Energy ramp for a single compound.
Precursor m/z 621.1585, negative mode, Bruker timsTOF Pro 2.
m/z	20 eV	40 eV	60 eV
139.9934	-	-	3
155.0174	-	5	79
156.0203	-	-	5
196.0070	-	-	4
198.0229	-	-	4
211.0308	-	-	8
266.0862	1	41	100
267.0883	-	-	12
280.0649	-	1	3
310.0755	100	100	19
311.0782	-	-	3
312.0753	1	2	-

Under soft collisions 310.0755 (C14H16NO5S-) leads; under hard collisions 266.0862 (C13H16NO3S-) leads.
{"adduct": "[2M-H]-", "fragments": "310.0755 C14H16NO5S-; 266.0862 C13H16NO3S-; 155.0174 C7H7O2S-", "formula": "C14H17NO5S", "smiles": "C(=O)(O)C1(C)CCN(C(=O)c2ccc(S(C)(=O)=O)cc2)C1"}
